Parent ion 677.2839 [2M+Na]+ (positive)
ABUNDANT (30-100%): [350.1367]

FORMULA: C19H21NO4
PRECURSOR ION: C38H42N2NaO8+
RDBE: 10
INSTRUMENT: Bruker timsTOF Pro 2
COLLISION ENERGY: 20 eV
CCS: 252.5
